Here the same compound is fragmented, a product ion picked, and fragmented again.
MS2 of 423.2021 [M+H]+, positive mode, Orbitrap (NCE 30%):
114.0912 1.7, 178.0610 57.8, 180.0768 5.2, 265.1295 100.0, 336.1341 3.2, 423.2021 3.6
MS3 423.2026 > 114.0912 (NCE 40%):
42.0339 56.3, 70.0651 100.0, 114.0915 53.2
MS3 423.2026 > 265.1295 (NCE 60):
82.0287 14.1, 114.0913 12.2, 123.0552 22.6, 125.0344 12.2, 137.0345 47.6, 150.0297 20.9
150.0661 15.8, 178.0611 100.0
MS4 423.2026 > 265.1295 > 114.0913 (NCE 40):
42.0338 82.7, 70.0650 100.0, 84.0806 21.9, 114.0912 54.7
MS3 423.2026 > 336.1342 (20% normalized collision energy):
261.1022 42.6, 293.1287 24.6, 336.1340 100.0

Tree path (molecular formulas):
C23H27N4O4+ -(C17H15N3O3)-> C6H12NO+
C23H27N4O4+ -(C11H10O)-> C12H17N4O3+ -(C6H5N3O2)-> C6H12NO+
C23H27N4O4+ -(C4H9NO)-> C19H18N3O3+
FORMULA	C23H26N4O4
SMILES	N1C(=O)NC(c2c(OC)ccc3ccccc23)C2=C1CN(CCN1CCOCC1)C2=O
